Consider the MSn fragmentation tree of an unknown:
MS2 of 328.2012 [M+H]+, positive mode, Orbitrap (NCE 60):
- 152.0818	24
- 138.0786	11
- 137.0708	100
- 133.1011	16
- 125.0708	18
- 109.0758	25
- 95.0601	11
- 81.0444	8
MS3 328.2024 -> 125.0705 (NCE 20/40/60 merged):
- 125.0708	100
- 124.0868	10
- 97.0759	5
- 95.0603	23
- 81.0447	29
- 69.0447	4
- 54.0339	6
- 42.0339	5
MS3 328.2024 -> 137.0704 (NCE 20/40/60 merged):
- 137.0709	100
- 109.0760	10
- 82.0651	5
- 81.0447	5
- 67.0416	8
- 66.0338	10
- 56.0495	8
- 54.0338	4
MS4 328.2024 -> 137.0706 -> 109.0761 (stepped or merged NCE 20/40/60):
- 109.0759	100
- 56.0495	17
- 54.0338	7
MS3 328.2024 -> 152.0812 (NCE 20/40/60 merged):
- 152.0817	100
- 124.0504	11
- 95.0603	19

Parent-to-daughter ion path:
C19H26N3O2+ -(C13H17NO)-> C6H9N2O+
C19H26N3O2+ -(C12H17NO)-> C7H9N2O+ -(CO)-> C6H9N2+
C19H26N3O2+ -(C12H16O)-> C7H10N3O+
FORMULA: C19H25N3O2
SMILES: CC(C)c1ccc(CCC(=O)NCc2cnc3n2CCOC3)cc1
